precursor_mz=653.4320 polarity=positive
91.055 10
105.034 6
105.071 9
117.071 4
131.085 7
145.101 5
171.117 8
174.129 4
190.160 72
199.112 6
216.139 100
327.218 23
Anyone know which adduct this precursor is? [2M+H]+. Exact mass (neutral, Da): 326.2107. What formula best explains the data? C19H26N4O. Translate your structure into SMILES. CC1(c2ccccc2)CCCN(C(=O)NCCc2cn[nH]c2)CC1. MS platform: Bruker timsTOF Pro 2. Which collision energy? 60 eV. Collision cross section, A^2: 248.1.
